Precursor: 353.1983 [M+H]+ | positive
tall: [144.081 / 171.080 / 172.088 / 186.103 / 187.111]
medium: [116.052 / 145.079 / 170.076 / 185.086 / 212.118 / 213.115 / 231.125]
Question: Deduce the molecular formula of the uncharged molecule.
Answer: C20H24N4O2
Question: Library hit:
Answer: 6-cyclopropyl-1,3-dimethyl-N-[1-(oxan-4-yl)prop-2-yn-1-yl]-1H-pyrazolo[3,4-b]pyridine-4-carboxamide
Question: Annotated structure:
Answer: C1CC1c1cc(C(=O)NC(C#C)C2CCOCC2)c2c(C)nn(C)c2n1
Question: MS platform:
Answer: Bruker timsTOF Pro 2
Question: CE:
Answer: 60 eV
Question: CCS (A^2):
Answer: 194.7
